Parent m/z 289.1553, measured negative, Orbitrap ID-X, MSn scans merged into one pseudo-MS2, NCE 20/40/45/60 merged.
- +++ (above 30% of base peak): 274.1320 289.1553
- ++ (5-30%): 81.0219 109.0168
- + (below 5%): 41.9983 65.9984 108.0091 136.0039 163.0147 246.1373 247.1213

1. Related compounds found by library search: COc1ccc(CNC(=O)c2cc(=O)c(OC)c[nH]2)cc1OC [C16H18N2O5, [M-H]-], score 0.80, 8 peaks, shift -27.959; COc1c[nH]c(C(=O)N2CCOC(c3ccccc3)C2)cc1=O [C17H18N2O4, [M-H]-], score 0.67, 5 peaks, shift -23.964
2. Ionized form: [M-H]-
3. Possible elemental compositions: C16H22N2O3 (-1.6 ppm), C10H23N6O2P (+1.9 ppm), C9H22N8OS (-4.0 ppm), C16H25ClF2 (+4.5 ppm); 8 CHNOPSFCl formulas within 5 ppm
4. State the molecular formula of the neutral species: C16H22N2O3
5. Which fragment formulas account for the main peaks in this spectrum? 274.1320 C15H18N2O3-; 246.1373 C14H18N2O2-; 109.0168 C5H3NO2-; 81.0219 C4H3NO-; 41.9983 CNO-
6. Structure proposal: COc1c[nH]c(C(=O)NC2CC2C2CCCCC2)cc1=O
